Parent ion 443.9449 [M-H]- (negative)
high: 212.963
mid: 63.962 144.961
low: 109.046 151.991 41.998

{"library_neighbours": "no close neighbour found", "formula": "C16H10Cl2FN3O3S2", "fragments": "144.961 C6H3Cl2-; 109.046 C7H6F-; 63.962 O2S-", "smiles": "O=C(Nc1nnc(S(=O)(=O)Cc2ccccc2F)s1)c1ccc(Cl)cc1Cl", "instrument": "Orbitrap ID-X", "collision_energy": "NCE 60"}
